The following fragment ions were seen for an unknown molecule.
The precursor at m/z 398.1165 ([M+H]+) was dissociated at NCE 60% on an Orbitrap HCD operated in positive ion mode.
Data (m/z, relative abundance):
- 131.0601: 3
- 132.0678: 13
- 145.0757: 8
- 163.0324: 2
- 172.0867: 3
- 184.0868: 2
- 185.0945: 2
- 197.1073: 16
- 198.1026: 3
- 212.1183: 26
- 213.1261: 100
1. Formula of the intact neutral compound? C20H19N3O4S
2. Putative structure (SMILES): O=S(=O)(Nc1ccccc1-c1cn2c(n1)CCCC2)c1ccc2c(c1)OCO2
